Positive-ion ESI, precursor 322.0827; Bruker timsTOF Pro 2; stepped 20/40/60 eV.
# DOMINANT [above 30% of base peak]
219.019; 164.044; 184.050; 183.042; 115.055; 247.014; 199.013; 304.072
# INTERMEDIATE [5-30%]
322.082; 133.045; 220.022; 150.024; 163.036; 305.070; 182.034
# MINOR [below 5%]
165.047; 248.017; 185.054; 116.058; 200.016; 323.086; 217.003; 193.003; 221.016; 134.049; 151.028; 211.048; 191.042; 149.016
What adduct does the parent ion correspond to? [M+H]+. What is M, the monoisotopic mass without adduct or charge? 321.0743. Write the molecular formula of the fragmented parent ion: C14H16ClF3NO2+. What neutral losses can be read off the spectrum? H2O (water) to 304.072. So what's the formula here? C14H15ClF3NO2. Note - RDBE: 6. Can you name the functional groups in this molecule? amide, alcohol, benzene ring, trifluoromethyl, aryl chloride. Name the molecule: 1-[2-chloro-5-(trifluoromethyl)phenyl]-N-[(2R)-2-hydroxypropyl]cyclopropane-1-carboxamide. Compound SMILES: CC(O)CNC(=O)C1(c2cc(C(F)(F)F)ccc2Cl)CC1.
